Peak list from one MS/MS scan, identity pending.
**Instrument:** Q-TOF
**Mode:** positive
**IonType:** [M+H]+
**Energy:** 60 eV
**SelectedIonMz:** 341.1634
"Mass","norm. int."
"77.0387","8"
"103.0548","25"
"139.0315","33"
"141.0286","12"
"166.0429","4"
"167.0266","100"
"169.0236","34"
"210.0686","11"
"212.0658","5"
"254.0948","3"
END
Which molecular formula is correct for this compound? C17H25ClN2O3
Inferred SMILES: Cc1cc(Cl)c(C(=O)N(CCO)CCN2CCOCC2)cc1C
